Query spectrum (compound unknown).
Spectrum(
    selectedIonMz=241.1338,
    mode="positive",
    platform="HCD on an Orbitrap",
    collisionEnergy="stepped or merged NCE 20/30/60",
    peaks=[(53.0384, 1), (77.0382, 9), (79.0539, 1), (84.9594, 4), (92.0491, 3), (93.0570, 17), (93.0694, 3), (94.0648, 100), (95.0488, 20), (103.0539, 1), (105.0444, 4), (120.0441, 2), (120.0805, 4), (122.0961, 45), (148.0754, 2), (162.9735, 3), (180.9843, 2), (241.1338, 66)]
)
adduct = [M+H]+
formula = C15H16N2O
class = Benzene and substituted derivatives / N-phenylureas
smiles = CCc1ccc(NC(=O)Nc2ccccc2)cc1
name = INH14
